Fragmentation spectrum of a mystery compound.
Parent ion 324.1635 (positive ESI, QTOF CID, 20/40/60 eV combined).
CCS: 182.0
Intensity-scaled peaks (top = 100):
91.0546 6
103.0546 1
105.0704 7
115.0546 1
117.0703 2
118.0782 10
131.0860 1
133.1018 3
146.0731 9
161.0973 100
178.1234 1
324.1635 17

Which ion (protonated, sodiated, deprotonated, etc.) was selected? [M+H]+. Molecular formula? C17H25NO3S. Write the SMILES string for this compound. CC(C)(C)c1ccc(C(=O)NCC2(CS(C)(=O)=O)CC2)cc1. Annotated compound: 4-tert-butyl-N-{[1-(methanesulfonylmethyl)cyclopropyl]methyl}benzamide.
